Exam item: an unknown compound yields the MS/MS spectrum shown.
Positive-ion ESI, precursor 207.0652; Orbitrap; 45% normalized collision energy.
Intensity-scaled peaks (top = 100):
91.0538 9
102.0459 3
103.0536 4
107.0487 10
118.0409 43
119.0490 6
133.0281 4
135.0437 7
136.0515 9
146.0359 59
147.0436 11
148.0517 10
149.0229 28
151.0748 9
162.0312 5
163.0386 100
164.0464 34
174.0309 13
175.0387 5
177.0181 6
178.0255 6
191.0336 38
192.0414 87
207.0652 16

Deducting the [M+H]+ adduct from the precursor gives 207.0652 - 1.0073 = 206.0579 Da.
Candidates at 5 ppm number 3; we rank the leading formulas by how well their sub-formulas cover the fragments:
C11H10O4 +0.1 ppm, 100%
C9H12F2OS +1.1 ppm, 67%
C6H11ClN4O2 +4.2 ppm, 55%
Result: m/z 146.0359 explained (C9H6O2+, C11H10O4); not explained (C9H12F2OS).
In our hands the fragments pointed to C11H10O4: +0.1 ppm, RDBE 7.
Fragment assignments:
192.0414 C10H8O4+, loss of a methyl radical (CH3)
191.0336 C10H7O4+, loss of CH4
163.0386 C9H7O3+, loss of C2H4O
146.0359 C9H6O2+, loss of C2H5O2
118.0409 C8H6O+, loss of C3H5O3
Explained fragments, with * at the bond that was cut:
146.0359 *c1ccc2ccc(=O)oc2c1*
Answer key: 7,8-Dimethoxycoumarin (C11H10O4); SMILES COc1ccc2ccc(=O)oc2c1OC
Natural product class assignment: Shikimates and Phenylpropanoids > Coumarins > Simple coumarins
Reported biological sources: Citrus medica, Citrus maxima
